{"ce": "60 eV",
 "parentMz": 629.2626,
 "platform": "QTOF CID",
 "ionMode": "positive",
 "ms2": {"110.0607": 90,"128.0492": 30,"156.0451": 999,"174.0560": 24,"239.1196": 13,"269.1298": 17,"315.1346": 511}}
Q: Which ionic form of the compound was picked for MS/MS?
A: [2M+H]+
Q: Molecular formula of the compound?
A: C17H18N2O4
Q: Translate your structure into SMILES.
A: COCC1(C(=O)O)CCN(C(=O)c2ccc3cccnc3c2)C1
